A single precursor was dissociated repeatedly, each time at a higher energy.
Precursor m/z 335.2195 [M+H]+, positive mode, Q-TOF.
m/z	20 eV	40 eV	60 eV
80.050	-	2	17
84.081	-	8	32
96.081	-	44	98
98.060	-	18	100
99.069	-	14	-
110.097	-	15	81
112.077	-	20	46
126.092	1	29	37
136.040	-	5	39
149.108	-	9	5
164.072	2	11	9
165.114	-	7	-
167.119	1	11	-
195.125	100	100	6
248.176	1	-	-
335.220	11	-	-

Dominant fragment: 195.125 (C9H15N4O+) at low energy, 98.060 (C5H8NO+) at high energy.
- Give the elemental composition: C16H26N6O2
- Any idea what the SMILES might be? CC(C)CCc1noc(CN2CCCC(O)(Cn3ccnn3)C2)n1
- Title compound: 1-{[3-(3-methylbutyl)-1,2,4-oxadiazol-5-yl]methyl}-3-[(1H-1,2,3-triazol-1-yl)methyl]piperidin-3-ol
